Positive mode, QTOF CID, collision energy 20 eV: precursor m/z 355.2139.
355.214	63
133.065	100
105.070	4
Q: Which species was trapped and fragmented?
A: [M+H]+
Q: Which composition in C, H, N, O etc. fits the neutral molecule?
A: C20H26N4O2
Q: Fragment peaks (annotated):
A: 133.065 C9H9O+, 105.070 C8H9+
Q: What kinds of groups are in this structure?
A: amide, methoxy, benzene ring, pyrrolidine
Q: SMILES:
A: C1C(C2CC2)C(c2nc(COC)n[nH]2)CN1C(=O)c1c(C)cccc1C
